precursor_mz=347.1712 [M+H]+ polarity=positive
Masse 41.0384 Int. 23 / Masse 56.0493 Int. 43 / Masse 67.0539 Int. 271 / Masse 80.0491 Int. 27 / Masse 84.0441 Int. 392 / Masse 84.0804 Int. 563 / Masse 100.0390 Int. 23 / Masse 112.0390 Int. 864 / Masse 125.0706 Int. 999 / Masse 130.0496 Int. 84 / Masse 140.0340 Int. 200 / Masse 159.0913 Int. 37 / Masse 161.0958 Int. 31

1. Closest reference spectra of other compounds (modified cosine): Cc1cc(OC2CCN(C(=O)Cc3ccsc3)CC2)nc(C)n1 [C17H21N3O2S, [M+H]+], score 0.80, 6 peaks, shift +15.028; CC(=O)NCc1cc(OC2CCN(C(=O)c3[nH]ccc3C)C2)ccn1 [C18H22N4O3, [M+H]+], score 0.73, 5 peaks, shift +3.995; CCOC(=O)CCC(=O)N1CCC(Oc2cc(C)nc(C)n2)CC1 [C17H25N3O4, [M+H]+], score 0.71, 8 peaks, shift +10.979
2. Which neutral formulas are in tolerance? C15H24F2N4OS (+0.1 ppm), C17H22N4O4 (-0.5 ppm), C14H26ClF3N2O2 (+1.3 ppm), C16H26O8 (+3.3 ppm); 28 CHNOPSFCl formulas within 5 ppm
3. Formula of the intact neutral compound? C17H22N4O4
4. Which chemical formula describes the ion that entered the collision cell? C17H23N4O4+
5. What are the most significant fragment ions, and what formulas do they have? 125.0706 C6H9N2O+; 112.0390 C5H6NO2+; 84.0804 C5H10N+; 84.0441 C4H6NO+; 67.0539 C5H7+
6. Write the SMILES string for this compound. CCc1cnc(OC2CCN(C(=O)CN3C(=O)CCC3=O)CC2)nc1
7. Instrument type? Orbitrap ID-X
8. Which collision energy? NCE 60
